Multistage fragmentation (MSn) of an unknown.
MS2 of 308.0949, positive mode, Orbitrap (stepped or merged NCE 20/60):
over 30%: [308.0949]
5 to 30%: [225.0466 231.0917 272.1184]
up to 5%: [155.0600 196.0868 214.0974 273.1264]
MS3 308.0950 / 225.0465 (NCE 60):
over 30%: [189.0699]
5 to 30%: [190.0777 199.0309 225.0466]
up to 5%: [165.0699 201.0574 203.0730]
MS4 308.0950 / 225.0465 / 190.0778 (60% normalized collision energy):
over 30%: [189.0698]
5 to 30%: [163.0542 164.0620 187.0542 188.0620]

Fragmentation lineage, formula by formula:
C18H15ClN3+, minus C3H5N3 gives C15H10Cl+, minus Cl gives C15H10+
Which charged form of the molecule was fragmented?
[M+H]+
Elemental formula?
C18H14ClN3
Candidate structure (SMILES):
Cc1nnc2n1-c1ccccc1C(c1ccc(Cl)cc1)=CC2
